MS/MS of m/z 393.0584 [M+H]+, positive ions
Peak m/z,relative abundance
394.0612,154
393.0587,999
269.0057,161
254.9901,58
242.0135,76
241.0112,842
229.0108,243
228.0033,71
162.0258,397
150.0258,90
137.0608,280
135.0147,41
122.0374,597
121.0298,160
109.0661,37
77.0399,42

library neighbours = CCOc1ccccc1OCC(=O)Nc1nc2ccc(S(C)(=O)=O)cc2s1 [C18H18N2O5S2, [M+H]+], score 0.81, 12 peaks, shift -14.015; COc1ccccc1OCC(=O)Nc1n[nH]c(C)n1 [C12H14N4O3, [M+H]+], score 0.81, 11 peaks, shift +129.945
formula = C17H16N2O5S2
precursor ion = C17H17N2O5S2+
fragments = 162.0258 C8H6N2S+; 137.0608 C8H9O2+; 122.0374 C7H6O2+
diagnostic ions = 77.0399 = phenyl
smiles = COc1ccccc1OCC(=O)Nc1nc2ccc(S(C)(=O)=O)cc2s1
instrument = Bruker timsTOF Pro 2
collision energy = stepped 20/40/60 eV
ccs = 192.7
